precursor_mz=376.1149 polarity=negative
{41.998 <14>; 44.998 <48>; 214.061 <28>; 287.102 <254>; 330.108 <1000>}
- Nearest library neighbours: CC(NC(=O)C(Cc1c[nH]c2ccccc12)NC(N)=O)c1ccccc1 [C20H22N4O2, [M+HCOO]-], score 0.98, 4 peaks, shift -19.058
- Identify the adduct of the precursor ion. [M+HCOO]-
- Formula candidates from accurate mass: C16H17N3O5 (-0.4 ppm), C22H15F2N (-1.7 ppm), C16H20ClF2NO2 (+4.9 ppm); 26 CHNOPSFCl formulas within 5 ppm
- Formula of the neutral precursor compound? C16H17N3O5
- Annotated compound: N4-Benzoyl-2'-deoxycytidine
- What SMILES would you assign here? O=C(Nc1ccn(C2CC(O)C(CO)O2)c(=O)n1)c1ccccc1
- Which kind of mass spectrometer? Orbitrap ID-X
- Collision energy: 20% (normalized)
